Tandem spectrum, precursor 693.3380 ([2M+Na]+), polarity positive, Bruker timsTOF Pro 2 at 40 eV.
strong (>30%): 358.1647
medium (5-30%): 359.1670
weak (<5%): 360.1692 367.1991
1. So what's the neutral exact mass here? 335.1746
2. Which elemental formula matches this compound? C19H21N5O
